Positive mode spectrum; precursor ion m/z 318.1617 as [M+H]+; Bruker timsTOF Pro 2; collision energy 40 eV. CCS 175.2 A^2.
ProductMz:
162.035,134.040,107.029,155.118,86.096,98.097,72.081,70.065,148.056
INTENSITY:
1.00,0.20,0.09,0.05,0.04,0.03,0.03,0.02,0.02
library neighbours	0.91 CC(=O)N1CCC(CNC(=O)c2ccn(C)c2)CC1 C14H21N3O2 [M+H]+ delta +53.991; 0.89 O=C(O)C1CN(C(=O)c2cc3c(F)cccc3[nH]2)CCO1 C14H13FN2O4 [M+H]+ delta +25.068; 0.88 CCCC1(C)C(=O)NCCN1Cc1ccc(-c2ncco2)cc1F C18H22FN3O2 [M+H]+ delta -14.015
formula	C17H20FN3O2
precursor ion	C17H21FN3O2+
fragments	162.035 C9H5FNO+; 155.118 C8H15N2O+; 134.040 C8H5FN+; 98.097 C6H12N+; 86.096 C5H12N+
smiles	c1(C(=O)N2CCCN(CCC)C(=O)C2)cc2c(F)cccc2[nH]1
